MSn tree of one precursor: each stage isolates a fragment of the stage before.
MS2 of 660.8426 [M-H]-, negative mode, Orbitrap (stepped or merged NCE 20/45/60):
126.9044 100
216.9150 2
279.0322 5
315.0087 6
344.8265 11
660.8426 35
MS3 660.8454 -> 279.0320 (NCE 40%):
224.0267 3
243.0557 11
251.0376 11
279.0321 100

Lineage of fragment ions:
C22H13Cl2I2N2O2- -(C6H5ClI2O)-> C16H8ClN2O-
{"formula": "C22H14Cl2I2N2O2", "class": "Benzene and substituted derivatives / Diphenylacetonitriles", "smiles": "N#CC(c1ccc(Cl)cc1)c1cc(C)c(NC(=O)c2cc(I)cc(I)c2O)cc1Cl", "name": "Closantel"}
